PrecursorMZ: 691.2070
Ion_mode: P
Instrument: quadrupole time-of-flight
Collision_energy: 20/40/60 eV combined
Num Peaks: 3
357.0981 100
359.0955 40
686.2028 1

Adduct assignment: [2M+Na]+
Chemical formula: C17H19ClN2O3
